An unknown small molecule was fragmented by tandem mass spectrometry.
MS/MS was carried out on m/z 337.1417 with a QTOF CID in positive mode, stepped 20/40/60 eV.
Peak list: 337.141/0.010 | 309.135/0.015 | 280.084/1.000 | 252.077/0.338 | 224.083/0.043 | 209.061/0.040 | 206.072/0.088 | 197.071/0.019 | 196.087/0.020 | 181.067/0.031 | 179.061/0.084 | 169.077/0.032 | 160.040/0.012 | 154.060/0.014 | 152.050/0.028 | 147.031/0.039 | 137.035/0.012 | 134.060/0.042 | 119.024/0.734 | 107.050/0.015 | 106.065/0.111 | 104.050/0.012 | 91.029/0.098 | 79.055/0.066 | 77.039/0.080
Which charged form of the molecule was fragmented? [M+H]+. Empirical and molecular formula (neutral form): C17H16N6O2. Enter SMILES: Cc1ccc(C(=O)NC2CC2)cc1NC(=O)c1cnc2[nH]nnc2c1.
